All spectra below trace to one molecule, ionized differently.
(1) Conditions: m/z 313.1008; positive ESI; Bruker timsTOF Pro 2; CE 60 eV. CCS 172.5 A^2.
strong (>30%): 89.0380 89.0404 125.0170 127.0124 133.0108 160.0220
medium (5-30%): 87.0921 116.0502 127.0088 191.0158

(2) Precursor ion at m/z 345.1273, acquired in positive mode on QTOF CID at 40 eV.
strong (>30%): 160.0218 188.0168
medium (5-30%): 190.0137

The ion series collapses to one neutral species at 344.1197 from 313.1008 as [M+H-CH3OH]+; 344.1200 from 345.1273 as [M+H]+.
Formula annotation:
C18H20N2O3S
Exercise: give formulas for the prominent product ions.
from the [M+H]+ precursor, 188.0168 C10H6NOS+; 160.0218 C9H6NS+
Propose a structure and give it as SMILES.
COC(=O)CC1CCCCN1C(=O)c1ccc(-c2cscn2)cc1
